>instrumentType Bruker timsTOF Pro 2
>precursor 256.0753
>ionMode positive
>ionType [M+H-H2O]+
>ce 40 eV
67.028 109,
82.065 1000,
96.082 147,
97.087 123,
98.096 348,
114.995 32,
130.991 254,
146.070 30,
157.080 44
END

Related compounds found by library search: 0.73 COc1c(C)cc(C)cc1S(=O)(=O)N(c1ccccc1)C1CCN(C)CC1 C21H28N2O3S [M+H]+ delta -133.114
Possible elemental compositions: C10H15N3O4S (+1.0 ppm), C13H14F3NS (-4.8 ppm), C11H16NO5P (+7.2 ppm), C10H18ClF2NOS (+7.4 ppm); 38 CHNOPSFCl formulas within 10 ppm
Chemical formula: C10H15N3O4S
Any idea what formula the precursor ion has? C10H14N3O3S+
Assigned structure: CCC1(C(=O)O)CCN(S(=O)(=O)c2cnc[nH]2)C1
